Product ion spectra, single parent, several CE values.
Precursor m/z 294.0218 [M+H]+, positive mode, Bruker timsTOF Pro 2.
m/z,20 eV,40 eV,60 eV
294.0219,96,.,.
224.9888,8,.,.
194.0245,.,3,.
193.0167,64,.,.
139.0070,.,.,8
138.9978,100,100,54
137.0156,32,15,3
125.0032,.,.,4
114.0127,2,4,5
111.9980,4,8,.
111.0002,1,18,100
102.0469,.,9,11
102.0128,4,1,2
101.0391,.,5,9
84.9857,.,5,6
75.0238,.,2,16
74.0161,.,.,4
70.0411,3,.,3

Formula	C11H8ClN5OS
Smiles	Clc1ccc(-c2nnc(CSc3nnc[nH]3)o2)cc1
